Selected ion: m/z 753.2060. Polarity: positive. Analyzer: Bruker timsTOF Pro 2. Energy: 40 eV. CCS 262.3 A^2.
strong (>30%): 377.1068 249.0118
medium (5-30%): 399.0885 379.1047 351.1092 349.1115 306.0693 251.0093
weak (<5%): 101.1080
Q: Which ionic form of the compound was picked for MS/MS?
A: [2M+H]+
Q: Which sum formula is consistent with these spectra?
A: C19H18ClFN2O3
Q: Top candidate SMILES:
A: c1(Oc2ccc(F)cc2)ccc(Cl)cc1C(=O)N1CCCNC(=O)C1C
